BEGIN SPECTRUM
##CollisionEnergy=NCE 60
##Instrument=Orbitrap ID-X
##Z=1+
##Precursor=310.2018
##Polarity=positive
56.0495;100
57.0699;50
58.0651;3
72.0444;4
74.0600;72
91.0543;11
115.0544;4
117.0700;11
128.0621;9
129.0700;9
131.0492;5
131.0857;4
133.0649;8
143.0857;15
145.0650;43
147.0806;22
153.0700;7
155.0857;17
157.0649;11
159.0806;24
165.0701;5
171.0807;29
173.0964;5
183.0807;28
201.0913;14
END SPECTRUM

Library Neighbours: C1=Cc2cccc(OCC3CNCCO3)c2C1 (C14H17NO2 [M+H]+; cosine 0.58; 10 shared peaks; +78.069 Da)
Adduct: [M+H]+
Candidate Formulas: C10H27N7O2S (-0.6 ppm), C17H27NO4 (+1.7 ppm), C14H28FNO5 (-2.0 ppm), C15H29F2NOS (+2.4 ppm), C18H23N5 (-2.7 ppm); 7 CHNOPSFCl formulas within 5 ppm
Formula: C17H27NO4
Fragments: 74.0600 C3H8NO+, 57.0699 C4H9+, 56.0495 C3H6N+
Diagnostic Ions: 91.0543 = benzyl/tropylium, 57.0699 = butyl cation
Smiles: CC(C)(C)NCC(O)COc1cccc2c1CC(O)C(O)C2
Name: nadolol
